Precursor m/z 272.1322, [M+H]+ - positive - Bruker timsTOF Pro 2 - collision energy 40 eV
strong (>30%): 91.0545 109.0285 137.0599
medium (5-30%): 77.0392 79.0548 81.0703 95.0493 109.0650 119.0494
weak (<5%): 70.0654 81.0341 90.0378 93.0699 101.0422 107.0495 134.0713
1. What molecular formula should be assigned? C13H21NO3S
2. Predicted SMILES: c1(C(C)C)ccoc1C(=O)NC(CO)CCSC
